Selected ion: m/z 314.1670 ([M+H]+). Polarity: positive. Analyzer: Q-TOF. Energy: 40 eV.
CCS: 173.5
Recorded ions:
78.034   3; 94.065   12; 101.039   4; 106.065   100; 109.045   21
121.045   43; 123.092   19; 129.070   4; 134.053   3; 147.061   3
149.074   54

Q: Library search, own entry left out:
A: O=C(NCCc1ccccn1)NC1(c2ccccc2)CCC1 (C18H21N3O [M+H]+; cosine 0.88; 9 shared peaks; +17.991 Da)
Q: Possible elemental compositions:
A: C20H24ClN (0.0 ppm), C18H20FN3O (+2.2 ppm), C8H21F2N9S (-3.7 ppm), C17H25ClFNO (-3.7 ppm), C10H24FN5O3S (+4.3 ppm); 27 CHNOPSFCl formulas within 10 ppm
Q: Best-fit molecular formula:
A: C18H20FN3O
Q: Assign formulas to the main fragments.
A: 123.092 C7H11N2+; 121.045 C8H6F+; 109.045 C7H6F+; 106.065 C7H8N+; 94.065 C6H8N+
Q: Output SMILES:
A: Fc1ccc(C2(NC(=O)NCCc3ccccn3)CCC2)cc1
